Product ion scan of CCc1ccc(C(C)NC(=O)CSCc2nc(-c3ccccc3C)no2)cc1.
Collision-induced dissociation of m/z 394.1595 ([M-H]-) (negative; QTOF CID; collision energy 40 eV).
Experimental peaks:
moz=102.0016 abundance=100 annotation=C3H4NOS-
moz=190.1227 abundance=9
moz=348.1470 abundance=8
moz=213.0747 abundance=8
moz=222.0950 abundance=7
moz=234.0870 abundance=7
moz=325.1857 abundance=3
